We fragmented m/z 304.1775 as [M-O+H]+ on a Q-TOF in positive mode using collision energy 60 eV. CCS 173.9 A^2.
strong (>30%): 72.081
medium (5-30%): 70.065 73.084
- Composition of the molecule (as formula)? C15H21N5O3
- Give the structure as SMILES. Cc1ocnc1C(=O)NCC1OCCN(C)C1c1cncn1C
